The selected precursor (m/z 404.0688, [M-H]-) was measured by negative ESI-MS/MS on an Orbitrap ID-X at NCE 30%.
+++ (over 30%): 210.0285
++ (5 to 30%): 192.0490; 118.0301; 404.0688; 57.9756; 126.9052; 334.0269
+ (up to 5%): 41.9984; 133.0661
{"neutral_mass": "405.0759", "formula": "C19H14F3N3O2S", "fragments": "334.0269 C15H7F3N3OS-; 192.0490 C10H10NOS-; 57.9756 CNS-", "smiles": "CC1(C)C(=O)N(c2ccc(C#N)c(C(F)(F)F)c2)C(=S)N1c1ccc(O)cc1"}
